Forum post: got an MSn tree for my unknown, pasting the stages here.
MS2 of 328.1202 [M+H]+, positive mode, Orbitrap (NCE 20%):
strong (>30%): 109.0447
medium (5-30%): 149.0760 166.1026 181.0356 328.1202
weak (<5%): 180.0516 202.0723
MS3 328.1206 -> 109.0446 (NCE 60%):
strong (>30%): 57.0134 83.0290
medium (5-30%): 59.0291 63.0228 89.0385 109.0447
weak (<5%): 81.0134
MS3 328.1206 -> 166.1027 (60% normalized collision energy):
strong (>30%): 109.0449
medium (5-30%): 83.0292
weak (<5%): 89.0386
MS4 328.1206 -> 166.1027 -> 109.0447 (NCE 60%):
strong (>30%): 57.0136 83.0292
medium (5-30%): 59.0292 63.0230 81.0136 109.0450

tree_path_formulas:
C16H15FN5O2+ -(C9H9N5O2)-> C7H6F+
C16H15FN5O2+ -(C6H2N4O2)-> C10H13FN+ -(C3H7N)-> C7H6F+
1. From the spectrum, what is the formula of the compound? C16H14FN5O2
2. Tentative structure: O=C(c1[nH]nc2c(=O)[nH]cnc12)N(Cc1ccccc1F)C1CC1
